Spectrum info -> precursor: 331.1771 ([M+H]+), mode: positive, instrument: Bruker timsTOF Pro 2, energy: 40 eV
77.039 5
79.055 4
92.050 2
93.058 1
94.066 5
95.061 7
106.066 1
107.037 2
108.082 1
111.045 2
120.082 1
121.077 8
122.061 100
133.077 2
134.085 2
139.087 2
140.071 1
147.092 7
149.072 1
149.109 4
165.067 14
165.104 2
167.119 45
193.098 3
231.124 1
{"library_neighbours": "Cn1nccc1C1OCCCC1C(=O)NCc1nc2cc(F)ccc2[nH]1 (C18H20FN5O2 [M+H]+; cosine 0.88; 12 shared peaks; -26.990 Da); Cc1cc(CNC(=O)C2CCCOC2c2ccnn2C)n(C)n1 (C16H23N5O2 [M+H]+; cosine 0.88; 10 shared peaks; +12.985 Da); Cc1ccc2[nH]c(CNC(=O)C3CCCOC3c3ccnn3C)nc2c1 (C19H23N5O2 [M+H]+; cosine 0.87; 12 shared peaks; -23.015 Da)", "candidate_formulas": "C17H22N4O3 (+1.9 ppm), C11H24F2N4O5 (-5.0 ppm), C17H22F4N2 (-6.3 ppm); 38 CHNOPSFCl formulas within 10 ppm", "formula": "C17H22N4O3", "fragments": "167.119 C9H15N2O+; 165.067 C8H9N2O2+; 122.061 C7H8NO+", "smiles": "COc1cccc(CNC(=O)C2CCCOC2c2ccnn2C)n1", "name": "(2R,3R)-N-[(6-methoxypyridin-2-yl)methyl]-2-(1-methyl-1H-pyrazol-5-yl)oxane-3-carboxamide"}
